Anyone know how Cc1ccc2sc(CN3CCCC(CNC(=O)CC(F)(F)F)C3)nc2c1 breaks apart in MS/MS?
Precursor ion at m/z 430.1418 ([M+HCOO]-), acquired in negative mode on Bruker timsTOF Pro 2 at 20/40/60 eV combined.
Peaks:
148.022 Th, 6 / 243.096 Th, 3 / 300.119 Th, 52
324.121 Th, 2 / 344.124 Th, 3 / 364.131 Th, 35
384.138 Th, 100
